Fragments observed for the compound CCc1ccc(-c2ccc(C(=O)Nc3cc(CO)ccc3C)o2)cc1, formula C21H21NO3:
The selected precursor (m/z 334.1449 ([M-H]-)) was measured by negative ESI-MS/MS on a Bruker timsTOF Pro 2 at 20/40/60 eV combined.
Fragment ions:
- BIG PEAKS [over 30%]: 334.1458 [C21H20NO3-]	132.0460 [C8H6NO-]	162.0558 [C9H8NO2-]
- MID-SIZE PEAKS [5 to 30%]: 118.0650 [C8H8N-]
- SMALL PEAKS [up to 5%]: 171.0783
